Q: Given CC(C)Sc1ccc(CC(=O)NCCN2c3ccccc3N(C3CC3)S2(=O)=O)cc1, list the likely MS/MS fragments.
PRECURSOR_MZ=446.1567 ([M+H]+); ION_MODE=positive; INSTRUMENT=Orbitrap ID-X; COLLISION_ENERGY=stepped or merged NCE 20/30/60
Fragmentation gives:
236.1104 999
254.0958 847
173.1073 805
123.0259 650
82.0649 559
161.1071 441
354.1629 235
119.0601 227
